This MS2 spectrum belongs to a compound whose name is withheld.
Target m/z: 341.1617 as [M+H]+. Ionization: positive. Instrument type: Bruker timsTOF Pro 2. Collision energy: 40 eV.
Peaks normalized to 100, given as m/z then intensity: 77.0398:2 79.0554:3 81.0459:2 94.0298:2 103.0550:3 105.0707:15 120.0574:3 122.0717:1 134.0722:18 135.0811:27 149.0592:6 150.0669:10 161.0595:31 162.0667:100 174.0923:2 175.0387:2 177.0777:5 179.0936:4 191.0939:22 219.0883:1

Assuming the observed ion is [M+H]+, M is 341.1617 - 1.0073 = 340.1544 Da.
Candidates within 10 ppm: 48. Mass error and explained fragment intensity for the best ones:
C11H20N10OS +0.6 ppm, 100%
C15H21FN4O4 -0.8 ppm, 100%
C18H20N4O3 +2.6 ppm, 100%
Both C18H20N4O3 and C11H20N10OS account for the product ions equally. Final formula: C18H20N4O3 (+2.6 ppm, RDBE 11).
Key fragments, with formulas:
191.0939 C9H11N4O+, loss of C9H10O2
162.0667 C8H8N3O+, loss of C10H13NO2
161.0595 C10H9O2+, loss of C8H12N4O
135.0811 C9H11O+, loss of C9H10N4O2
134.0722 C7H8N3+, loss of C11H13NO3
Substructures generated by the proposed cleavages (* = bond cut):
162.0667 *CCc1nnc(-c2ccco2)[nH]1
161.0595 *C(=O)COc1ccccc1CC
135.0811 *COc1ccccc1CC
Compound: CCc1ccccc1OCC(=O)NCCc1nnc(-c2ccco2)[nH]1; Formula: C18H20N4O3
